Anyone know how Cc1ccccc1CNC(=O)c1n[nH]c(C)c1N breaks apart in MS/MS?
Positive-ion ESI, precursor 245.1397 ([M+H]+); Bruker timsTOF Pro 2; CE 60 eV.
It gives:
77.039 999 C6H5+
79.055 428 C6H7+
103.055 306 C8H7+
104.063 24 C8H8+
105.070 565 C8H9+
